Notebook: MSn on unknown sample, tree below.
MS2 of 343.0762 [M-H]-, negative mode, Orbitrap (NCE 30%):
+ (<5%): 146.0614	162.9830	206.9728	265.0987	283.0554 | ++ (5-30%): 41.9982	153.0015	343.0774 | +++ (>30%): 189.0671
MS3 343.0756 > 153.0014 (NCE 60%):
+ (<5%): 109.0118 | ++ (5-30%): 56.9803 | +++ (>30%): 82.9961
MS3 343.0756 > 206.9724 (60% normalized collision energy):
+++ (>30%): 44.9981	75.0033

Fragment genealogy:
C17H15N2O4S- -(C10H10N2O2)-> C7H5O2S-
- Formula: C17H16N2O4S
- Molecular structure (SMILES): O=C(O)CC(NC(=O)c1ccc2c(c1)CCC(=O)N2)c1cccs1
